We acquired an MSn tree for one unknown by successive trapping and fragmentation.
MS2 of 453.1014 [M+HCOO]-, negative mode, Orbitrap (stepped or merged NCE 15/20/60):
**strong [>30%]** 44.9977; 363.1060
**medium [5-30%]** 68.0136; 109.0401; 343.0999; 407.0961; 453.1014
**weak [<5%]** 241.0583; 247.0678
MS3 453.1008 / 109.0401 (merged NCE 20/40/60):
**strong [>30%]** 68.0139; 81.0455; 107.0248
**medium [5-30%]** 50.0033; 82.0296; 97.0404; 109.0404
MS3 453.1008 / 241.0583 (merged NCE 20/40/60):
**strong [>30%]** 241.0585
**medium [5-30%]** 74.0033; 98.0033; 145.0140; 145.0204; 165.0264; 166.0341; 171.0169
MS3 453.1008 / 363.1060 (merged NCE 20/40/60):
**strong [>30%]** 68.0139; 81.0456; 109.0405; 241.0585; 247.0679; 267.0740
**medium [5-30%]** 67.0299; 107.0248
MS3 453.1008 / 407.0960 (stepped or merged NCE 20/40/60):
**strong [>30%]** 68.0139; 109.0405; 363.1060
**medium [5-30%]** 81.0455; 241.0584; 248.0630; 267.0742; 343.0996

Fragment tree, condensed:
C19H16F3N4O6-, minus C14H11F3N2O5 gives C5H5N2O-
C19H16F3N4O6-, minus C2H2O4 gives C17H14F3N4O2-
C19H16F3N4O6-, minus CH2O2 gives C18H14F3N4O4-
- Deduce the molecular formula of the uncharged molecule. C18H15F3N4O4
- Resolved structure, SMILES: O=C1C=CN(c2c(F)cc(N3CC(CNc4ccon4)OC3=O)c(F)c2F)CC1
- What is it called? Contezolid
